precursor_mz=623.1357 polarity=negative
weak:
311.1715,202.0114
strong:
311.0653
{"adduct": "[2M-H]-", "formula": "C14H11F3N2O3", "fragments": "311.0653 C14H10F3N2O3-", "smiles": "Oc1ccc(C(F)(F)F)cc1NC(=O)c1ccn(C)c(=O)c1", "instrument": "Bruker timsTOF Pro 2", "collision_energy": "40 eV", "ccs": "231.3"}
